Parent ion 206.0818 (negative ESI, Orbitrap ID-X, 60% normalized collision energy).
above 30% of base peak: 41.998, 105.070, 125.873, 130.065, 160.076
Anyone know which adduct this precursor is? [M-H]-. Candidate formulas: C9H15F2NS (-1.2 ppm), C6H14ClN5O (+1.9 ppm), C11H13NO3 (-2.3 ppm), C5H14N5O2P (+2.7 ppm). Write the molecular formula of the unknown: C11H13NO3. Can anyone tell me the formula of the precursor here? C11H12NO3-. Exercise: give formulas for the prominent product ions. 160.076 C10H10NO-; 130.065 C9H8N-; 105.070 C8H9-; 41.998 CNO-. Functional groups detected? carboxylic acid, amide, benzene ring. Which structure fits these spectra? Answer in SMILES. Cc1ccc(C(=O)NCC(=O)O)cc1C. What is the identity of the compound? 3,4-Dimethylhippuric acid.
